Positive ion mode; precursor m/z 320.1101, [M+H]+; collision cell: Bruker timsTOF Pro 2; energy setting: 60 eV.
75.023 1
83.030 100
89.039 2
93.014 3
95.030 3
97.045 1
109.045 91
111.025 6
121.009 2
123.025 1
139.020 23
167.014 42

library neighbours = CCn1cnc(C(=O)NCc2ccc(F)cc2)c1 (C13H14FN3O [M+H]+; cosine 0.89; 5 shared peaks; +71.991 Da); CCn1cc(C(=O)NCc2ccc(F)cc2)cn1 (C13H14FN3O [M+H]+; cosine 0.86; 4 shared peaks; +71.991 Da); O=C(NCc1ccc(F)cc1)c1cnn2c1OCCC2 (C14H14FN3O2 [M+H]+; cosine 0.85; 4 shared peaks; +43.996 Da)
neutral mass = 319.1020
candidate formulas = C12H13N7O4 (-0.2 ppm), C14H16F3NO4 (-1.0 ppm), C17H15F2NO3 (+2.6 ppm), C11H17F4NO5 (-4.6 ppm); 55 CHNOPSFCl formulas within 10 ppm
formula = C17H15F2NO3
fragments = 167.014 C8H4FO3+; 109.045 C7H6F+
smiles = O=C(O)c1ccc(C(=O)NCCCc2cccc(F)c2)c(F)c1
